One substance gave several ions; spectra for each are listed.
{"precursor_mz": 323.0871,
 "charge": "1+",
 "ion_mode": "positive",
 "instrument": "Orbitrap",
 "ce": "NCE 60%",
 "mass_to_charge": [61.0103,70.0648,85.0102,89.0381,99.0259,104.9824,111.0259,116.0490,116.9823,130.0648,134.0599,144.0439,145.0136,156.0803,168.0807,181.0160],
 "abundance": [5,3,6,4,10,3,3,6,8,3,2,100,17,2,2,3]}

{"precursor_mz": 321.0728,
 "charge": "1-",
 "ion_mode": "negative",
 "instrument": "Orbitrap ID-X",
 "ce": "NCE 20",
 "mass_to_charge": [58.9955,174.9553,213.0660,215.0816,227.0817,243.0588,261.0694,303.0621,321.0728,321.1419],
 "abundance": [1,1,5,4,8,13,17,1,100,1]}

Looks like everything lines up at 322.0798 from 323.0871 as [M+H]+, 322.0801 from 321.0728 as [M-H]- neutral.
Formula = C15H18N2O2S2
Fragments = from the [M-H]- precursor, 261.0694 C13H13N2O2S-; 243.0588 C13H11N2OS-; 227.0817 C13H11N2O2-; 215.0816 C12H11N2O2-; 213.0660 C12H9N2O2-
Smiles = c1c(C(=O)NCC2(O)CSCCSC2)[nH]c2ccccc12
